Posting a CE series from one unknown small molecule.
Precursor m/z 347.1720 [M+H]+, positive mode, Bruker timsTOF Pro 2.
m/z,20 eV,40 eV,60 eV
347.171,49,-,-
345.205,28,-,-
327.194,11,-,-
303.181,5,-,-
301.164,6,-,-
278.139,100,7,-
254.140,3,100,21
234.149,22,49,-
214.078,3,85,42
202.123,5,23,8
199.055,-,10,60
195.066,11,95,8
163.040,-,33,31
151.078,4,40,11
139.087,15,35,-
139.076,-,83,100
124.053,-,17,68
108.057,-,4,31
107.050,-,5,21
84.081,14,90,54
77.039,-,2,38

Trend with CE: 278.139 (C15H20NO4+) dominant early, 139.076 (C8H11O2+) dominant late.
Fragments	278.139 C15H20NO4+; 254.140 C13H20NO4+; 234.149 C14H20NO2+; 202.123 C13H16NO+; 195.066 C10H11O4+; 163.040 C9H7O3+; 139.076 C8H11O2+; 108.057 C5H6N3+
Formula	C17H22N4O4
Smiles	COc1cc(OC)cc(C(C(=O)O)N2CCCC(n3ccnn3)C2)c1
